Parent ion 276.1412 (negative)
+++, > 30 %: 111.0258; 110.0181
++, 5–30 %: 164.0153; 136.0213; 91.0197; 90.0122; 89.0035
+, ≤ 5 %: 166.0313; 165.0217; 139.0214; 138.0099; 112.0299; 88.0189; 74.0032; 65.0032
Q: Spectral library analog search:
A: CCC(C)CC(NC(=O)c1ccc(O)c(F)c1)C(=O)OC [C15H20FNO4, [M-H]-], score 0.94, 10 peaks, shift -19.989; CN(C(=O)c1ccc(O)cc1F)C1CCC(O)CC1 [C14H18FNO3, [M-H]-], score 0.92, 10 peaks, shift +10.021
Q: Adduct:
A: [M-H]-
Q: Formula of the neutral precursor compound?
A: C16H20FNO2
Q: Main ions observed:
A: 164.0153 C8H3FNO2-; 136.0213 C7H3FNO-; 111.0258 C6H4FO-; 110.0181 C6H3FO-; 89.0035 C6HO-
Q: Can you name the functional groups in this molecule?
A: amide; phenol; benzene ring; aryl fluoride
Q: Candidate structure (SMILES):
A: O=C(NC1CC1C1CCCCC1)c1ccc(O)c(F)c1
Q: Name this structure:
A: N-[(1R,2S)-2-cyclohexylcyclopropyl]-3-fluoro-4-hydroxybenzamide
Q: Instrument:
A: Bruker timsTOF Pro 2
Q: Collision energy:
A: 60 eV
Q: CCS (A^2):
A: 176.9
